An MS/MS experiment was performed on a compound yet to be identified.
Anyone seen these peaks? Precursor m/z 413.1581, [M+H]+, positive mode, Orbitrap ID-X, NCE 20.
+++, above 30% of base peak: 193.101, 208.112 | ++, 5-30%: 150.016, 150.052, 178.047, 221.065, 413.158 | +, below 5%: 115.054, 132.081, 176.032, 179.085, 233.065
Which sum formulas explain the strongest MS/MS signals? 221.065 C7H8F3N4O+, 208.112 C15H14N+, 193.101 C15H13+, 115.054 C9H7+. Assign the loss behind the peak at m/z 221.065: C15H12. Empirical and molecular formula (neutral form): C22H19F3N4O. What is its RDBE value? 14. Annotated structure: O=C(c1nnn(C2CC2)c1C(F)(F)F)N1Cc2ccccc2C(c2ccccc2)C1.
